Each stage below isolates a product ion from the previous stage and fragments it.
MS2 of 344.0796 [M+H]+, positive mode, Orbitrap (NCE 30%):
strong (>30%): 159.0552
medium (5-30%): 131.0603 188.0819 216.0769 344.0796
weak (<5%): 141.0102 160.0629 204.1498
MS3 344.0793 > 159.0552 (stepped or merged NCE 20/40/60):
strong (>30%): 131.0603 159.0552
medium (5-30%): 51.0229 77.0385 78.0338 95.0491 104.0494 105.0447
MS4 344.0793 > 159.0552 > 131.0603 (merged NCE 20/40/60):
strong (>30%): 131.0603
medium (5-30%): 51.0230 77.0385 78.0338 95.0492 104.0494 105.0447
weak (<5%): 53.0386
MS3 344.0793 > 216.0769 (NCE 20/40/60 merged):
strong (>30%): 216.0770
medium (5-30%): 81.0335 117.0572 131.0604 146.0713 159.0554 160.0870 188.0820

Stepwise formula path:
C17H15ClN3O3+ -(C8H8ClNO2)-> C9H7N2O+ -(CO)-> C8H7N2+
C17H15ClN3O3+ -(C6H5ClO)-> C11H10N3O2+
Neutral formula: C17H14ClN3O3
Structure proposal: C(NC(=O)COc1ccc(Cl)cc1)c1nccnc1-c1ccoc1
